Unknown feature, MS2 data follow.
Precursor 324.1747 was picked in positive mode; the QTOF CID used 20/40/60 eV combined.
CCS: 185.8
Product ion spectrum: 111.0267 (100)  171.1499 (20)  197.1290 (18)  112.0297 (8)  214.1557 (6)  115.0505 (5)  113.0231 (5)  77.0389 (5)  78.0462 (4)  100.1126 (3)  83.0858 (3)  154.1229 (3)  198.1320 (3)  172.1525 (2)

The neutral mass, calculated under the [M+H]+ assumption, is 324.1747 - 1.0073 = 323.1674 Da.
A 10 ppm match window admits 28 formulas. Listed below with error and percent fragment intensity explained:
C13H26FN3O3S -1.4 ppm, 89%
C16H25N3O2S +2.1 ppm, 89%
C9H22FN9OS +6.9 ppm, 79%
C11H23F2N7S -9.1 ppm, 66%
C14H24F3N3S +9.7 ppm, 66%
Candidate C16H25N3O2S preferred (+2.1 ppm, RDBE 6); candidates such as C13H26FN3O3S achieve the same coverage only with more heteroatom kinds.
MS2 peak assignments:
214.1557 C10H20N3O2+, loss of C6H6S
197.1290 C10H17N2O2+, loss of C6H9NS
171.1499 C9H19N2O+, loss of C7H7NOS
115.0505 C4H7N2O2+, loss of C12H19NS
111.0267 C6H7S+, loss of C10H19N3O2
Fragment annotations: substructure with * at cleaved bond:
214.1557 *NC(=O)NCCC(=O)NC1CCCCC1
197.1290 *C(=O)NCCC(=O)NC1CCCCC1
171.1499 *NCCC(=O)NC1CCCCC1
111.0267 *Cc1ccc(C)s1
Final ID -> Cc1ccc(CNC(=O)NCCC(=O)NC2CCCCC2)s1 | C16H25N3O2S
